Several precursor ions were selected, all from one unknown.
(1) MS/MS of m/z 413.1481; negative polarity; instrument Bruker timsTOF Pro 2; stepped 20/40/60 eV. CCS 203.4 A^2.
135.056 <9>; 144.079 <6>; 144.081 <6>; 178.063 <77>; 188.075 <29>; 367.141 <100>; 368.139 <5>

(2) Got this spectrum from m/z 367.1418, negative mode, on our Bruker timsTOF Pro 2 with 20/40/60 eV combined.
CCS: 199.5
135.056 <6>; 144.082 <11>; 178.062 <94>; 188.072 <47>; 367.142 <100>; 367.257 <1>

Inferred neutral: 368.1499 from 413.1481 as [M+HCOO]-, 368.1491 from 367.1418 as [M-H]-
FORMULA: C19H20N4O4
FRAGMENTS: from the [M+HCOO]- precursor, 367.141 C19H19N4O4-, 178.063 C8H8N3O2-, 144.081 C10H10N-, 135.056 C7H7N2O-
SMILES: Cc1cc(C)cc(C(=O)NCC(=O)Nc2cc(C(N)=O)cc(C(N)=O)c2)c1
